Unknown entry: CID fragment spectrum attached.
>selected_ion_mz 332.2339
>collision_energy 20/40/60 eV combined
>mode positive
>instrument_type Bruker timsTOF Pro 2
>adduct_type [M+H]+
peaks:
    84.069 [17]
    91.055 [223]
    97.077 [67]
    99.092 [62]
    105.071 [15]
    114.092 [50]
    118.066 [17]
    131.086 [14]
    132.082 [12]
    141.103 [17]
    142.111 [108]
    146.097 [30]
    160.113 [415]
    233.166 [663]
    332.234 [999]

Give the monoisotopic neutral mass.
331.2260
Precursor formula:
C19H30N3O2+
Major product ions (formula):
233.166 C14H21N2O+; 160.113 C11H14N+; 142.111 C7H14N2O+; 97.077 C5H9N2+; 91.055 C7H7+
Based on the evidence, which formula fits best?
C19H29N3O2
What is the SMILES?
CC(O)CN1CCN(C(C(=O)N2CCCC2)c2ccccc2)CC1
